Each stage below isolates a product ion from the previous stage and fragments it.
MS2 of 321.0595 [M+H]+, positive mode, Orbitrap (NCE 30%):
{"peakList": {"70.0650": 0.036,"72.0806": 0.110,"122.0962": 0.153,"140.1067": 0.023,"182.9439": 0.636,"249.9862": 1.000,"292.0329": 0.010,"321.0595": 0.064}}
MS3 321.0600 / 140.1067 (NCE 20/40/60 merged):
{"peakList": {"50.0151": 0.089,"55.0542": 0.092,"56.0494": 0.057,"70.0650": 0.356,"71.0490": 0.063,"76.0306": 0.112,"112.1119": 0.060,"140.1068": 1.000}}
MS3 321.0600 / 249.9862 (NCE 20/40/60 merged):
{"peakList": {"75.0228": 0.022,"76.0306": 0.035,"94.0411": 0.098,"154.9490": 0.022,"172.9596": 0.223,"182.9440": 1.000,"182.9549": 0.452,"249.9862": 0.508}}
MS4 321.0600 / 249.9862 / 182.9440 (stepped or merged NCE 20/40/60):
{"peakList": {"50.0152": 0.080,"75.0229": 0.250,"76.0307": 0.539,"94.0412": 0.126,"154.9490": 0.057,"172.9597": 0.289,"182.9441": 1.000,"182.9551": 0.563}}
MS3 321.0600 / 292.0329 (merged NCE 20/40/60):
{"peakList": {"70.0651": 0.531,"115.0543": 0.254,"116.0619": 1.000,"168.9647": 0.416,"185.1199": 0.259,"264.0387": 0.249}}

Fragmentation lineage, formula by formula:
C15H18BrN2O+, minus C4H9N gives C11H9BrNO+, minus C4H5N gives C7H4BrO+
C15H18BrN2O+, minus CH3N gives C14H15BrNO+
{"formula": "C15H17BrN2O", "smiles": "O=C(NCC#CCN1CCCC1)c1ccc(Br)cc1"}
